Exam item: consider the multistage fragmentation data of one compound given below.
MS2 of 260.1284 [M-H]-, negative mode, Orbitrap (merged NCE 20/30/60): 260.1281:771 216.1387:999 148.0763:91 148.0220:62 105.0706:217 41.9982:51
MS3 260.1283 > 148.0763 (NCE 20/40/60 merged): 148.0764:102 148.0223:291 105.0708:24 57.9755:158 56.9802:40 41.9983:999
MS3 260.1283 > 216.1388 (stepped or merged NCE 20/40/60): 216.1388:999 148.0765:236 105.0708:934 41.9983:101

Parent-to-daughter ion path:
C15H18NO3- -(C6H8O2)-> C9H10NO-
C15H18NO3- -(CO2)-> C14H18NO-
formula	C15H19NO3
smiles	Cc1cccc(C)c1C(=O)N1CCCC(C(=O)O)C1
